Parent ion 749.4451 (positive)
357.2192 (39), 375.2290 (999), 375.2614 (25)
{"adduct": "[2M+H]+", "neutral_mass": "374.2206", "formula": "C21H30N2O4", "smiles": "C(C)Oc1ccc(C(=O)N2CCC(NC(=O)CC3(O)CCCC3)CC2)cc1", "instrument": "Bruker timsTOF Pro 2", "collision_energy": "20 eV", "ccs": "287.7"}
